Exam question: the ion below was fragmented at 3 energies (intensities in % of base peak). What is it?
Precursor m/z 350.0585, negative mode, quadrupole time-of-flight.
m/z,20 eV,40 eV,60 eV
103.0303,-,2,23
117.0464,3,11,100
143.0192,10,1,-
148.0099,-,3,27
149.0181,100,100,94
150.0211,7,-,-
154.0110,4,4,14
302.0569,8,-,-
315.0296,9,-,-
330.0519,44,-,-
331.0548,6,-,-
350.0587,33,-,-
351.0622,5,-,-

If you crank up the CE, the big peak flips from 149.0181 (C7H5N2S-) to 117.0464 (C7H5N2-).
Adduct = [M-H]-
Formula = C16H12F3N3OS
Smiles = CC(Sc1ncc2ccccn12)C(=O)Nc1ccc(F)c(F)c1F
